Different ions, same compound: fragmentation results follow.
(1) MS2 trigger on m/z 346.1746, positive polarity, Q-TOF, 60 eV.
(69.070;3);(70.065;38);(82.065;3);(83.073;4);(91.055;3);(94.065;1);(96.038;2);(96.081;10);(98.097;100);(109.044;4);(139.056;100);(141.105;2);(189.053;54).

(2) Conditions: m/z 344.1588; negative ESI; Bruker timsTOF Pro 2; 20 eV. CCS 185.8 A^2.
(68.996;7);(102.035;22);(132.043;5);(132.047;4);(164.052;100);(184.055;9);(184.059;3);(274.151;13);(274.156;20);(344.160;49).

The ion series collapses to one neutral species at 345.1673 from 346.1746 as [M+H]+, 345.1661 from 344.1588 as [M-H]-.
Q: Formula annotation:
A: C16H22F3N3O2
Q: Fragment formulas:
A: from the [M-H]- precursor, 274.156 C15H20N3O2-; 164.052 C9H7FNO-; 68.996 CF3-
Q: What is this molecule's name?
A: 1-(1-methylpiperidin-4-yl)-3-[2,2,2-trifluoro-1-(4-methoxyphenyl)ethyl]urea
Q: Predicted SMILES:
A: COc1ccc(C(NC(=O)NC2CCN(C)CC2)C(F)(F)F)cc1
